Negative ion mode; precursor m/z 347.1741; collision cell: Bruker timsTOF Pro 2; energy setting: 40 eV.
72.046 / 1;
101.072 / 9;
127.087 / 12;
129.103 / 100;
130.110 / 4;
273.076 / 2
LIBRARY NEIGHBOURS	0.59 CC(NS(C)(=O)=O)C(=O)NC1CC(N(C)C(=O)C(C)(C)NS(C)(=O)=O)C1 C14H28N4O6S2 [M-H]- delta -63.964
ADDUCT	[M-H]-
FORMULA	C14H28N4O4S
SMILES	CCNC(=O)CN(CC)C(=O)NCC1CCN(S(C)(=O)=O)CC1
NAME	N-ethyl-2-[ethyl({[(1-methanesulfonylpiperidin-4-yl)methyl]carbamoyl})amino]acetamide
